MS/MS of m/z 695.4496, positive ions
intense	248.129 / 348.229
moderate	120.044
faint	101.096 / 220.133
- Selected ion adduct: [2M+H]+
- Candidate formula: C19H29N3O3
- Top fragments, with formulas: 348.229 C19H30N3O3+; 248.129 C14H18NO3+; 120.044 C7H6NO+; 101.096 C6H13O+
- What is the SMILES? CCC(C)C(OC)C(=O)Nc1ccc(C(=O)N2CCN(C)CC2)cc1
- Instrument: Bruker timsTOF Pro 2
- CE: 20/40/60 eV combined
- CCS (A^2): 284.0
